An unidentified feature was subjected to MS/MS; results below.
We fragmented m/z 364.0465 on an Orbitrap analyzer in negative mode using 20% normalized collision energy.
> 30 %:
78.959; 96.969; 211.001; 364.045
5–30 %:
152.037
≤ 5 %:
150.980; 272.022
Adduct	[M-H]-
Formula	C10H13FN5O7P
Groups	alcohol, phosphate, imidazole, pyrimidine, aryl fluoride
Smiles	Nc1nc(F)nc2c1ncn2C1OC(COP(=O)(O)O)C(O)C1O
Name	fludarabine phosphate
